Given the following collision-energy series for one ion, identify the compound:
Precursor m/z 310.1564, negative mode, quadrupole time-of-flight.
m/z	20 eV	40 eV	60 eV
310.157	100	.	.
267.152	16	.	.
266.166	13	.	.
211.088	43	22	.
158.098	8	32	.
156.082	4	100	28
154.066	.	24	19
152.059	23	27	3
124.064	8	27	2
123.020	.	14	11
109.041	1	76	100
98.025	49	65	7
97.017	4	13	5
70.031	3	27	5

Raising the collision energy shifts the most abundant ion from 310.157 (C18H20N3O2-) to 109.041 (C5H5N2O-).
State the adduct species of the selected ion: [M-H]-. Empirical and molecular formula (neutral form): C18H21N3O2. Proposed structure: C1c2ccccc2C2(CC2)CN1C(=O)Nc1c(CC)noc1C.
